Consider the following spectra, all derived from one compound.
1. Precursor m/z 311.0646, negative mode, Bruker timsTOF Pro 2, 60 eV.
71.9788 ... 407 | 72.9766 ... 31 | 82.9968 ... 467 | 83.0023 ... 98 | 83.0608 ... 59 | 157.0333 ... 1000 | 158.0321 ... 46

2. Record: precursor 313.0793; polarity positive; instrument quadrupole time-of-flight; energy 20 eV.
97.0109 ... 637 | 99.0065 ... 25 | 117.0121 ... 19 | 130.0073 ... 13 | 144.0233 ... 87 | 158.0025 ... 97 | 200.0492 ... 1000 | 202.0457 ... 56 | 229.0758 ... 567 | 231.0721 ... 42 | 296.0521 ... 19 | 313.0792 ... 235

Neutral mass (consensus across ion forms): 312.0719 from 311.0646 as [M-H]-; 312.0720 from 313.0793 as [M+H]+
- Which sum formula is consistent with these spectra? C12H16N4O2S2
- Top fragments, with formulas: from the [M-H]- precursor, 82.9968 C4H3S-; 72.9766 C2HOS-
- Molecular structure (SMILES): CCCn1c(O)nnc1SCC(=O)NCc1cccs1
